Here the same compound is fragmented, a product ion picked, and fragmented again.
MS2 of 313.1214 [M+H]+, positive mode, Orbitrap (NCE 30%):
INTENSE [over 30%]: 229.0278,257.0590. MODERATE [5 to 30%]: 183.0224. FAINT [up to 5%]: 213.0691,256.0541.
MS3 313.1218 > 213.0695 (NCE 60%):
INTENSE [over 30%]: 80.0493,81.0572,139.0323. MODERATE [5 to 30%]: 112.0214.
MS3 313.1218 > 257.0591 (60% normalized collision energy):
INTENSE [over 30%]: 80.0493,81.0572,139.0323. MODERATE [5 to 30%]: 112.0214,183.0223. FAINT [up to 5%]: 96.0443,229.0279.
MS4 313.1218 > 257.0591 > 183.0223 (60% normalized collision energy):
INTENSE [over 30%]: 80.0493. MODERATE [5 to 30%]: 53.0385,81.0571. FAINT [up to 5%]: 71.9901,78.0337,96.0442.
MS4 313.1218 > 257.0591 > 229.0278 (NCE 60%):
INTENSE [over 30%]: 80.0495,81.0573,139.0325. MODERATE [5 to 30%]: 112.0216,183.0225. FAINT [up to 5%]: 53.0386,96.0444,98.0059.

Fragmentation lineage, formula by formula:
C14H21N2O4S+ -(C5H8O2)-> C9H13N2O2S+
C14H21N2O4S+ -(C4H8)-> C10H13N2O4S+ -(C3H6O2)-> C7H7N2O2S+
C14H21N2O4S+ -(C4H8)-> C10H13N2O4S+ -(C2H4)-> C8H9N2O4S+
Question: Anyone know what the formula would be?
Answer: C14H20N2O4S
Question: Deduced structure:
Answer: CCOC(=O)c1nc2c(s1)CN(C(=O)OC(C)(C)C)CC2
